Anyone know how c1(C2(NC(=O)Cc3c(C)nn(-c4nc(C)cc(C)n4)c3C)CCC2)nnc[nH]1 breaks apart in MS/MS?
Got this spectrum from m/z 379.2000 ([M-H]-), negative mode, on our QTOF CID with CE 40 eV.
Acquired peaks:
(109.051, 93) C4H5N4-
(120.056, 32) C6H6N3-
(137.084, 100) C6H9N4-
CCS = 212.1
